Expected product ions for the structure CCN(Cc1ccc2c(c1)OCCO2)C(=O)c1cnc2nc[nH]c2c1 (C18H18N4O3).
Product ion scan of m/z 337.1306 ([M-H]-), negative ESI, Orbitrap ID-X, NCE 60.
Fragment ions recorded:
187.0619|28(C9H7N4O-)  173.0463|11(C8H5N4O-)  164.0711|100(C9H10NO2-)  137.0239|7  136.0763|14(C8H10NO-)  135.0321|57  134.0243|6  120.0199|5  118.0407|12(C6H4N3-)  117.0328|33(C6H3N3-)  93.0341|15(C6H5O-)  92.0249|6
